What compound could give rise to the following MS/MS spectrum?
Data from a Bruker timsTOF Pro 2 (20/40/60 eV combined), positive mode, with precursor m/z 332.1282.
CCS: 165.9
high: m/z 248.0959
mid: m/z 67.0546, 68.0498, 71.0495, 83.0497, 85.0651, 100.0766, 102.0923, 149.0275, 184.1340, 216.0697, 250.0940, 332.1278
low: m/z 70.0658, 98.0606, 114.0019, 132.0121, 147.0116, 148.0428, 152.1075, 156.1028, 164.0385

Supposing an [M+H]+ ion, M works out to 332.1282 - 1.0073 = 331.1209 Da.
61 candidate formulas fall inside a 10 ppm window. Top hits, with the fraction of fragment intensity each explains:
C13H21N3O5S +2.2 ppm, 100%
C15H18N5O2P +3.4 ppm, 96%
C8H22ClN7O3S +4.8 ppm, 98%
C14H14FN7O2 +4.9 ppm, 96%
C15H19F2NO5 -6.7 ppm, 95%
Fragment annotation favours C13H21N3O5S, with a +2.2 ppm error and RDBE of 5.
Reading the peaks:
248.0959 C10H18NO4S+, loss of C3H4N2O
216.0697 C9H14NO3S+, loss of C4H8N2O2
149.0275 C5H9O3S+, loss of C8H13N3O2
102.0923 C5H12NO+, loss of C8H10N2O4S
100.0766 C5H10NO+, loss of C8H12N2O4S
Suggested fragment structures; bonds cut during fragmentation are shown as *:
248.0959 *C1CC(OC)CN1S(=O)(=O)CC1CCCO1
216.0697 *C1CC(*)N(S(=O)(=O)CC2CCCO2)C1
149.0275 *S(=O)(=O)CC1CCCO1
102.0923 *C1CC(OC)CN1*
The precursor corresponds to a C13H21N3O5S species with structure COC1CC(c2nc(C)no2)N(S(=O)(=O)CC2CCCO2)C1.
